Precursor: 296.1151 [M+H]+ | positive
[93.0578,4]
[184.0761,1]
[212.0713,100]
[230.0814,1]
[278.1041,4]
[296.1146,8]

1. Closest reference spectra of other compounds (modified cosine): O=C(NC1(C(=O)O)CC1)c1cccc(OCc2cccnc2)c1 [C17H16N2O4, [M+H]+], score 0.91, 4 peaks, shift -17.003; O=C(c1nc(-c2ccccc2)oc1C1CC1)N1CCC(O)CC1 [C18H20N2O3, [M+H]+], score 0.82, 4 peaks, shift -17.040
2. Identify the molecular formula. C15H13N5O2
3. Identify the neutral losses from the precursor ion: H2O (water) to 278.1041
4. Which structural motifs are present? amide, benzene ring, pyridine
5. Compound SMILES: O=C(Nc1nnc[nH]1)c1cccc(OCc2cccnc2)c1
6. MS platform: Bruker timsTOF Pro 2
7. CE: 20 eV
8. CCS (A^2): 161.5
